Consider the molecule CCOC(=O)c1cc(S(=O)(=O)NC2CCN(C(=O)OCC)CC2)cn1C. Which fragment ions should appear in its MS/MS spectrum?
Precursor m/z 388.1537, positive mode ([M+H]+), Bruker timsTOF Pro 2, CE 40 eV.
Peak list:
m=82.066 i=3 <C5H8N+>, m=84.082 i=59 <C5H10N+>, m=112.113 i=18 <C7H14N+>, m=128.071 i=55 <C6H10NO2+>, m=140.035 i=30, m=152.071 i=17 <C8H10NO2+>, m=156.103 i=11 <C8H14NO2+>, m=168.066 i=85,
m=188.001 i=7 <C6H6NO4S+>, m=216.033 i=100 <C8H10NO4S+>
